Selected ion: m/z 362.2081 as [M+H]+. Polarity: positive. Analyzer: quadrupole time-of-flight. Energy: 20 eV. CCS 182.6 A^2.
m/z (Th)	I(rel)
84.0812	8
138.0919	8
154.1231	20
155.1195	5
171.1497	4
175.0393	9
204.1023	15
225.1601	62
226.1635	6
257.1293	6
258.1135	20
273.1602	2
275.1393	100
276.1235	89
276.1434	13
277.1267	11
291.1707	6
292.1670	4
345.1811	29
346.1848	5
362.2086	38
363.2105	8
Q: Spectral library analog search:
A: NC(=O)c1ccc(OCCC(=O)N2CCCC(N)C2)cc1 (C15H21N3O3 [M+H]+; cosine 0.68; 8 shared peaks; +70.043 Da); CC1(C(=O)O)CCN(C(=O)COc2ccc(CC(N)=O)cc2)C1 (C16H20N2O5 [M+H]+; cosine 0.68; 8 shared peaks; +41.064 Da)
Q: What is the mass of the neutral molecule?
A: 361.2002
Q: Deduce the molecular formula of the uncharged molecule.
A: C19H27N3O4
Q: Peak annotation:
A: 345.1811 C19H25N2O4+, 275.1393 C15H19N2O3+, 258.1135 C15H16NO3+, 225.1601 C12H21N2O2+, 154.1231 C9H16NO+
Q: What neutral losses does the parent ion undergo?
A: H3N (ammonia) to 345.1811
Q: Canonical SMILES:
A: N(C(=O)CCC)C1CCCN(C(=O)CCOc2ccccc2C(N)=O)C1
